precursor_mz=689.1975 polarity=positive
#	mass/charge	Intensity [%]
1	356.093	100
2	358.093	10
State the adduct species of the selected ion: [2M+Na]+
Best-fit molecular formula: C17H19NO4S
Write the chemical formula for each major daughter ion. 356.093 C17H19NNaO4S+
Total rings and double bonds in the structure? 9
Instrument: Bruker timsTOF Pro 2
CE: 40 eV
CCS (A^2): 263.1
